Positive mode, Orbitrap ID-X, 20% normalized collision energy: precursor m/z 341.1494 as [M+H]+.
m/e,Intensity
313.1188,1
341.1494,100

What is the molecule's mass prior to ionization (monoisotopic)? 340.1423. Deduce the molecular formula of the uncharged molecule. C19H20N2O4. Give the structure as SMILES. CCOc1ccc(-c2[nH]ncc2-c2ccc(OC)c(OC)c2)c(O)c1.
